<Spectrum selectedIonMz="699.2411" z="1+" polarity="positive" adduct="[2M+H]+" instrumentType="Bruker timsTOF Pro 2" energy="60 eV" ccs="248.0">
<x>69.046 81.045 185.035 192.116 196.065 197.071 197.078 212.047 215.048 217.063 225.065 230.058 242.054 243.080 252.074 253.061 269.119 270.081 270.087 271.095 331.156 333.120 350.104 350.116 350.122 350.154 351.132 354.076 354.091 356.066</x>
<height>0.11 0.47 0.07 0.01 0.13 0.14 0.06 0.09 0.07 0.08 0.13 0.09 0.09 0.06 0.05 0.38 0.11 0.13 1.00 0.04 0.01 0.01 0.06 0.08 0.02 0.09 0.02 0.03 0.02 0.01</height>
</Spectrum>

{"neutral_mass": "349.1175", "formula": "C18H15N5O3", "smiles": "O=C(NCc1ncc[nH]1)c1cc(-c2ccco2)nc2onc(C3CC3)c12"}
